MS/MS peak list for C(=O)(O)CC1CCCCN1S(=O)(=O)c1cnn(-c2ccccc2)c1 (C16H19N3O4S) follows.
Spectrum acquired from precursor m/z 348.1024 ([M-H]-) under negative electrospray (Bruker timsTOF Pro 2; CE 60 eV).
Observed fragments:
92.0500	739
116.0510	293
118.0672	24
120.0465	59
126.0922	20 C7H12NO-
141.0458	1000 C9H5N2-
143.0615	813 C9H7N2-
CCS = 178.3
